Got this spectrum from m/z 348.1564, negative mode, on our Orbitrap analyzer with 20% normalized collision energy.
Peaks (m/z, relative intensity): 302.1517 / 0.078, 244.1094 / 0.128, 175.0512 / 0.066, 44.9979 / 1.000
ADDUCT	[M+HCOO]-
NEUTRAL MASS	303.1583
FORMULA	C16H21N3O3
SMILES	CCC(O)c1nc2ccccc2n1CC(=O)N1CCOCC1
NAME	2-[2-(1-hydroxypropyl)-1H-benzimidazol-1-yl]-1-(morpholin-4-yl)ethanone
